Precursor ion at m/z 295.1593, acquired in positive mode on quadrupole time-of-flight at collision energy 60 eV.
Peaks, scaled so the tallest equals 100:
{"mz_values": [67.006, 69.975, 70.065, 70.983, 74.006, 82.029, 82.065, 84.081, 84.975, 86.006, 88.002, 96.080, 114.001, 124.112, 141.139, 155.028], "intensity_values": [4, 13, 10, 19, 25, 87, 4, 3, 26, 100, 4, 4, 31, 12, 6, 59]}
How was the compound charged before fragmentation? [M+H]+
Which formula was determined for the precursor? C14H23N4OS+
Which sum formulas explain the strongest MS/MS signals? 155.028 C6H7N2OS+; 141.139 C8H17N2+; 124.112 C8H14N+; 82.029 C4H4NO+; 70.065 C4H8N+
Formula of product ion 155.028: C6H7N2OS+
From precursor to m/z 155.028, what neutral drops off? C8H16N2
List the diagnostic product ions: 84.081 = tetrahydropyridinium (piperidine type)
Formula: C14H22N4OS
Deduced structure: CNc1snc(C)c1C(=O)NC1CCN(C2CC2)CC1
